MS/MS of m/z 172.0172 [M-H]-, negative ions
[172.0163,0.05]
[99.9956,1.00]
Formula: C7H8ClNO2
Fragments: 99.9956 C4H3ClN-
Groups: carboxylic acid, aryl chloride
Smiles: c1(C(=O)O)cc(Cl)cn1CC
Instrument: Orbitrap ID-X, MSn scans merged into one pseudo-MS2
Collision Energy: stepped or merged NCE 15/20/40/60
